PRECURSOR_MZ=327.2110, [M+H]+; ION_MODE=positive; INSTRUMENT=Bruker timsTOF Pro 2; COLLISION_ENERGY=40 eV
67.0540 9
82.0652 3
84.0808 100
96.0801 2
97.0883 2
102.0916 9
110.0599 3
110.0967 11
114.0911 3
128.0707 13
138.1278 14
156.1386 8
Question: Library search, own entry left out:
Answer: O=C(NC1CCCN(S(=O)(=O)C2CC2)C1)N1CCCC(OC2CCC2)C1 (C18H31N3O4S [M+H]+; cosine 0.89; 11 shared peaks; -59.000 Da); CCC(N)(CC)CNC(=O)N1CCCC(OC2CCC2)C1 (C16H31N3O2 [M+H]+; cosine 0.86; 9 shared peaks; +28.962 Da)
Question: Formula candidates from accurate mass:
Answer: C10H30N8S2 (+0.7 ppm), C15H24F2N6 (+2.1 ppm), C17H30N2O2S (+2.8 ppm), C12H31ClN6S (+5.5 ppm), C14H26N6O3 (-8.9 ppm); 24 CHNOPSFCl formulas within 10 ppm
Question: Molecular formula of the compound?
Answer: C17H30N2O2S
Question: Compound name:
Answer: 4-(cyclopropylmethoxy)-N-[3-(ethylsulfanyl)cyclopentyl]piperidine-1-carboxamide
Question: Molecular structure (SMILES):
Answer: CCSC1CCC(NC(=O)N2CCC(OCC3CC3)CC2)C1
